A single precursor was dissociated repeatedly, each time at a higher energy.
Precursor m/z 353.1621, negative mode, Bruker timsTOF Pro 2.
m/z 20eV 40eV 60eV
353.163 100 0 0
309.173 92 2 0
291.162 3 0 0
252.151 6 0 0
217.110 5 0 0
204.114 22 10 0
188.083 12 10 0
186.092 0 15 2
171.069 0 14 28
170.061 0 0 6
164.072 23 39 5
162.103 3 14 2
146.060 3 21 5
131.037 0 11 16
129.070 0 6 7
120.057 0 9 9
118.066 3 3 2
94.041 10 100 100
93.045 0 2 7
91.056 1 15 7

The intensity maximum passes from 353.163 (C19H21N4O3-) at low energy to 94.041 (C4H4N3-) at high energy.
How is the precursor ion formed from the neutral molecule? [M-H]-
Major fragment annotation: 309.173 C18H21N4O-; 204.114 C11H14N3O-; 188.083 C10H10N3O-; 186.092 C12H12NO-; 164.072 C9H10NO2-; 162.103 C9H12N3-; 146.060 C9H8NO-; 94.041 C4H4N3-
Which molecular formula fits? C19H22N4O3
What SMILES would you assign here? O=C(O)CN(Cc1ccccc1)C(=O)C1CCN(c2cnccn2)CC1
Compound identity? 2-{N-benzyl-1-[1-(pyrazin-2-yl)piperidin-4-yl]formamido}acetic acid
